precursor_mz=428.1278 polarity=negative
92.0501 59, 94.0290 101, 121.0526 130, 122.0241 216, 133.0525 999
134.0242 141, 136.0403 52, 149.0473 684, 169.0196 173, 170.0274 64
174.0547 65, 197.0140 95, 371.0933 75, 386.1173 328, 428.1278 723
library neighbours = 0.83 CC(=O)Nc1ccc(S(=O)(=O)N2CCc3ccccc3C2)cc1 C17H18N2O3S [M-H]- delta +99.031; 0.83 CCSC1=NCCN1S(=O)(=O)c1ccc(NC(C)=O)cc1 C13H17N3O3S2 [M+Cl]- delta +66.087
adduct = [M-H]-
neutral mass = 429.1358
formula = C21H23N3O5S
class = Benzenoids > Benzene and substituted derivatives
smiles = COc1ccc2c(c1)C1(CCN(S(=O)(=O)c3ccc(NC(C)=O)cc3)C1)C(=O)N2C
name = N-[4-({5-METHOXY-1-METHYL-2-OXO-1,2-DIHYDROSPIRO[INDOLE-3,3'-PYRROLIDIN]-1'-YL}SULFONYL)PHENYL]ACETAMIDE
instrument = Orbitrap ID-X
collision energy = NCE 20/45/60 merged
